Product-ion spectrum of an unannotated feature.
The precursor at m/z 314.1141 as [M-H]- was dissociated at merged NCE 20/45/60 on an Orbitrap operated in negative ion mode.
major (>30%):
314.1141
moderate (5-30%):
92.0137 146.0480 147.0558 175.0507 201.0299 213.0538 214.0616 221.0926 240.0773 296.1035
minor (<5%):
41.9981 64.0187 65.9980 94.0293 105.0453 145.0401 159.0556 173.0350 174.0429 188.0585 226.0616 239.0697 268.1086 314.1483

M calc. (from [M-H]-): 314.1141 + 1.0073 = 315.1214 Da
Even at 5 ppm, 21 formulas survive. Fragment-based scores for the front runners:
C11H18ClN7O2 +1.0 ppm, 85%
C10H18N7O3P +1.6 ppm, 81%
C16H17N3O4 -1.7 ppm, 100%
C9H14FN9O3 +3.2 ppm, 92%
C9H17N9O2S -3.9 ppm, 87%
Going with C16H17N3O4 here - most fragments fit it, -1.7 ppm off, RDBE 10.
Fragment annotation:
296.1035 C16H14N3O3-, loss of water (H2O)
240.0773 C13H10N3O2-, loss of C3H6O2
214.0616 C11H8N3O2-, loss of C5H8O2
213.0538 C11H7N3O2-, loss of C5H9O2
201.0299 C10H5N2O3-, loss of C6H11NO
175.0507 C9H7N2O2-, loss of C7H9NO2
147.0558 C8H7N2O-, loss of C8H9NO3
146.0480 C8H6N2O-, loss of C8H10NO3
92.0137 C5H2NO-, loss of C11H14N2O3
Parts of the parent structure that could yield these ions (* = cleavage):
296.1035 *C12CC1CCN(C(=O)c1c(C)nc(-c3ccco3)[nH]c1=O)C2
201.0299 *C(=O)c1c(C)nc(-c2ccco2)[nH]c1=O
175.0507 *c1c(C)nc(-c2ccco2)[nH]c1=O
Record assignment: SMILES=Cc1nc(-c2ccco2)[nH]c(=O)c1C(=O)N1CCC2CC2(O)C1; formula=C16H17N3O4
